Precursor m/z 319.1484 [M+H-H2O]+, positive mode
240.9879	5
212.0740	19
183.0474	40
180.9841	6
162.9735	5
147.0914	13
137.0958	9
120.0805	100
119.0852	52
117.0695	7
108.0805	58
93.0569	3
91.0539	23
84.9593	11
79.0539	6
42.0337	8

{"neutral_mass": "336.1508", "formula": "C17H24N2O3S", "rdbe": "7", "smiles": "Cc1cc(S(=O)(=O)NCCC(O)c2cccn2C)c(C)cc1C", "instrument": "Orbitrap ID-X", "collision_energy": "stepped or merged NCE 15/20/60"}
